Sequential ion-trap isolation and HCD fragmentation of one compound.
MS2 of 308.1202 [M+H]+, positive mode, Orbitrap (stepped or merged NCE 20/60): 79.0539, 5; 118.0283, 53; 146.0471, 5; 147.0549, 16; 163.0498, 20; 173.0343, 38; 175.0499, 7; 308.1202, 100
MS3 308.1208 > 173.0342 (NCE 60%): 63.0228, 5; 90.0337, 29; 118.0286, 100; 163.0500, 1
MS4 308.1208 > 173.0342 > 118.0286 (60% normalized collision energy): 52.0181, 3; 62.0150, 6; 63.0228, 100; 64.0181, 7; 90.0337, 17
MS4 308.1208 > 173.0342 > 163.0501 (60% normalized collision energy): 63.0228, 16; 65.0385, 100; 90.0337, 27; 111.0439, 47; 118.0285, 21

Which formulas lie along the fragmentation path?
C15H16F2N3O2+ -(C6H11F2N)-> C9H5N2O2+ -(C2HNO)-> C7H4NO+
Assigned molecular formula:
C15H15F2N3O2
Structure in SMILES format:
c12cc(C(=O)N3CCC(C(F)F)CC3)ccc1c(=O)[nH]cn2
